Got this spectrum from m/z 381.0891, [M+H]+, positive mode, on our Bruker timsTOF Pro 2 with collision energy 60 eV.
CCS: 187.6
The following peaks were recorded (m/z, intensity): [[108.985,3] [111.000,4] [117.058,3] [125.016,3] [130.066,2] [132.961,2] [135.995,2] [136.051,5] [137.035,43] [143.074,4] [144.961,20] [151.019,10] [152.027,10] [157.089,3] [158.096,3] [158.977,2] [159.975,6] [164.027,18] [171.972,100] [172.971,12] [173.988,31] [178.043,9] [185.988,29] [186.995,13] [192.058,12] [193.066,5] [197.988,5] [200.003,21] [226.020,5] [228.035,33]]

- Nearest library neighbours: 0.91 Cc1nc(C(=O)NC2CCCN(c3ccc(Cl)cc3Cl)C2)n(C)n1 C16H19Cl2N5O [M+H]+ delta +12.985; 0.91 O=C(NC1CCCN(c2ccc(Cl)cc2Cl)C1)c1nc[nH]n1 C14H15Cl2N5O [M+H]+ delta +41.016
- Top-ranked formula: C17H18Cl2N4O2
- What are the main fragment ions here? 228.035 C11H12Cl2N+; 185.988 C8H6Cl2N+; 173.988 C7H6Cl2N+; 171.972 C7H4Cl2N+; 137.035 C6H5N2O2+
- Identify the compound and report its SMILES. O=C(NC1CCCN(c2ccc(Cl)cc2Cl)C1)c1cc2n(n1)CCO2
